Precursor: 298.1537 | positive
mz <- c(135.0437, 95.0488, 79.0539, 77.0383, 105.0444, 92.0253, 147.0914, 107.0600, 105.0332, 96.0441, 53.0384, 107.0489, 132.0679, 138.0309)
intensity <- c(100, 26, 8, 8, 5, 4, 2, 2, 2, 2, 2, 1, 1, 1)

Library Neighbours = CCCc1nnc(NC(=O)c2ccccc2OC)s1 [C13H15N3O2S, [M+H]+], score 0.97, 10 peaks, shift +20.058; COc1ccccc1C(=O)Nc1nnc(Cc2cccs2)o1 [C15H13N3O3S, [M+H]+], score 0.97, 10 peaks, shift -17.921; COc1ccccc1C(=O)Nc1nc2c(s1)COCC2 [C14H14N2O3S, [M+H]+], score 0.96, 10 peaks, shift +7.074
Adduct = [M+H]+
Formula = C17H19N3O2
Fragments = 135.0437 C8H7O2+; 95.0488 C6H7O+; 79.0539 C6H7+
Smiles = COc1ccccc1C(=O)NC1CCN(c2ccccn2)C1
Instrument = Orbitrap ID-X
Collision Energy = 60% (normalized)
